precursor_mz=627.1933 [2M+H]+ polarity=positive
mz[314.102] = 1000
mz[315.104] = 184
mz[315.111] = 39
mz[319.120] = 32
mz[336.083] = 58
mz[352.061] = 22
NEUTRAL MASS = 313.0926
FORMULA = C15H14F3NO3
INSTRUMENT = Bruker timsTOF Pro 2
COLLISION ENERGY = 20 eV
CCS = 224.2
